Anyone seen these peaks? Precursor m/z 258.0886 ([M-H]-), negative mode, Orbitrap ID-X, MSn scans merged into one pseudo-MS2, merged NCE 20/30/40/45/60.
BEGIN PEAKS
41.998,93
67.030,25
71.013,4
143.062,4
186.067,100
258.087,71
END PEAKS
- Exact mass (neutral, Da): 259.0957
- What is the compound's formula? C13H13N3O3
- Annotated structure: c1cc(C(=O)NCCC(=O)O)cc(-n2ccnc2)c1
